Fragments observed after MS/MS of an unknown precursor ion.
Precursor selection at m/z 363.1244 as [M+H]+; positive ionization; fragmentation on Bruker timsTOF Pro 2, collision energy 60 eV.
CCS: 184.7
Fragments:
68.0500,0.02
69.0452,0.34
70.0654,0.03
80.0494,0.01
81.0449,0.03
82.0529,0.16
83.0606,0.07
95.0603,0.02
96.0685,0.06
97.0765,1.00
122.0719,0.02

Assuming [M+H]+, what neutral mass results? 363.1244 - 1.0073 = 362.1171 Da.
Candidates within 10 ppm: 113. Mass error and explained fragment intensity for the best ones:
C15H16ClFN8 +0.2 ppm, 100%
C17H19ClF4N2 -0.5 ppm, 100%
C23H14N4O +1.0 ppm, 100%
C10H13F3N10O2 -1.1 ppm, 100%
C15H18N6O3S +2.8 ppm, 100%
Coverage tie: C15H18N6O3S and C23H14N4O. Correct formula C15H18N6O3S, mass error +2.8 ppm, RDBE 10.
Interpretation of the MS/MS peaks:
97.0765 C5H9N2+, loss of C10H10N4O3S
96.0685 C5H8N2+, loss of C10H11N4O3S
83.0606 C4H7N2+, loss of C11H12N4O3S
82.0529 C4H6N2+, loss of C11H13N4O3S
81.0449 C4H5N2+, loss of C11H14N4O3S
69.0452 C3H5N2+, loss of C12H14N4O3S
Suggested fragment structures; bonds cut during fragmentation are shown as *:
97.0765 *C1CN(*)CCN1C
83.0606 *C(*)c1ncc[nH]1
82.0529 *C(*)c1ncc[nH]1
81.0449 *C(*)c1ncc[nH]1
So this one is 2-(1H-imidazol-2-yl)-1-methyl-4-({3-methyl-[1,2]oxazolo[5,4-b]pyridin-5-yl}sulfonyl)piperazine, C15H18N6O3S, with SMILES Cc1noc2ncc(S(=O)(=O)N3CCN(C)C(c4ncc[nH]4)C3)cc12.
Other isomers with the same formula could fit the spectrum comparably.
